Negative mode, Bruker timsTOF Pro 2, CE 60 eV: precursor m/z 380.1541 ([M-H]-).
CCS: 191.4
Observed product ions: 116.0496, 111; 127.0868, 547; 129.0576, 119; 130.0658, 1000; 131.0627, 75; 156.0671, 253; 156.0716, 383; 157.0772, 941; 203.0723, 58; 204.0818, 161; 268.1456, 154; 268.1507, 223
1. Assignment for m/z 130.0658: C9H8N-
2. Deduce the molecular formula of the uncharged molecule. C22H24ClN3O
3. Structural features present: amide; tertiary amine; benzene ring; indole; pyrrolidine; aryl chloride
4. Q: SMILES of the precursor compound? CN1CCCC1C(=O)NCC(c1ccccc1Cl)c1c[nH]c2ccccc12
